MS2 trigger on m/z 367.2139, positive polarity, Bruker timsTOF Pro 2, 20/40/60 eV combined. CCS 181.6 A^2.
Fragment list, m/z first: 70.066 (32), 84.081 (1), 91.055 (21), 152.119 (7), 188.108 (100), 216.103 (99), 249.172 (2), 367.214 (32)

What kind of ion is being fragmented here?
[M+H]+
Formulas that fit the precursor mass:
C13H28ClFN8O (+2.1 ppm), C21H26N4O2 (+2.9 ppm), C16H32FN2O4P (-4.8 ppm); 39 CHNOPSFCl formulas within 10 ppm
What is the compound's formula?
C21H26N4O2
Which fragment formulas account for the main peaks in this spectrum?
216.103 C13H14NO2+; 188.108 C12H14NO+; 70.066 C4H8N+
Deduced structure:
O=C(C1CCCN1C(=O)Cc1ccccc1)N1CCC(n2cccn2)CC1
